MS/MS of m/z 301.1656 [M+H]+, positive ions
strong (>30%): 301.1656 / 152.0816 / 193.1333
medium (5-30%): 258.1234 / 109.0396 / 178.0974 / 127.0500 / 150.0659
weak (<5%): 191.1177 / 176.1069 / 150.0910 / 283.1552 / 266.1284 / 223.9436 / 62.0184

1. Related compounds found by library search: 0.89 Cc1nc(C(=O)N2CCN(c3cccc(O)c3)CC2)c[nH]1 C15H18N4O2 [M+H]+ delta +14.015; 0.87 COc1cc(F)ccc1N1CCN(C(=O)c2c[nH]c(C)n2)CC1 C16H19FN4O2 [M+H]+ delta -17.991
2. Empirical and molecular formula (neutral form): C16H20N4O2
3. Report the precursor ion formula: C16H21N4O2+
4. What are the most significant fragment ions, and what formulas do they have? 258.1234 C14H16N3O2+; 193.1333 C11H17N2O+; 178.0974 C9H12N3O+; 152.0816 C7H10N3O+; 109.0396 C5H5N2O+
5. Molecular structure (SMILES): COc1cccc(N2CCN(C(=O)c3[nH]ncc3C)CC2)c1
6. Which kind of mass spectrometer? Orbitrap ID-X
7. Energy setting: 20% (normalized)
